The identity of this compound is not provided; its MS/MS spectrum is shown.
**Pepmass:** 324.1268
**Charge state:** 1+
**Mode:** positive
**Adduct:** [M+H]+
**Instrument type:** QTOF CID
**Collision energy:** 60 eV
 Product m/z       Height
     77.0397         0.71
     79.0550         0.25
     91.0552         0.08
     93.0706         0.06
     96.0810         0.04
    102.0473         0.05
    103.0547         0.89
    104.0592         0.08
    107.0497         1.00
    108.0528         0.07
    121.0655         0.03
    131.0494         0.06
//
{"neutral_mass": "323.1191", "fragments": "131.0494 C9H7O+; 103.0547 C8H7+; 102.0473 C8H6+; 96.0810 C6H10N+; 93.0706 C7H9+; 91.0552 C7H7+; 79.0550 C6H7+; 77.0397 C6H5+", "diagnostic_ions": "91.0552 = benzyl/tropylium, 77.0397 = phenyl", "formula": "C16H21NO4S", "rdbe": "7", "smiles": "CC1=C(C)CN(S(=O)(=O)c2ccc(CCC(=O)O)cc2)CC1"}
